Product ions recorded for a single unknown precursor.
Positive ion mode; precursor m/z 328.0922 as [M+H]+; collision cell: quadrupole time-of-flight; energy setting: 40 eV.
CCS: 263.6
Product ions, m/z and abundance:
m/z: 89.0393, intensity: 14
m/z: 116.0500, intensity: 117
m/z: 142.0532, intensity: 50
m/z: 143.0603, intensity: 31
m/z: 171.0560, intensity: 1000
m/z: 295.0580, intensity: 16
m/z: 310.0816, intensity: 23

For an [M+H]+ ion, the uncharged species has mass 328.0922 - 1.0073 = 327.0849 Da.
formula_candidates=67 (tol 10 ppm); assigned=C17H14FN3OS; error=+2.3 ppm; rdbe=12
Reading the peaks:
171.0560 C10H7N2O+, loss of C7H8FNS
143.0603 C9H7N2+, loss of C8H8FNOS
Explained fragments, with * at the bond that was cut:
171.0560 *C(=O)c1ccn(-c2ccccc2)n1
143.0603 *c1ccn(-c2ccccc2)n1
Name: N-[3-fluoro-4-(methylsulfanyl)phenyl]-1-phenyl-1H-pyrazole-3-carboxamide; Formula: C17H14FN3OS; SMILES: CSc1ccc(NC(=O)c2ccn(-c3ccccc3)n2)cc1F
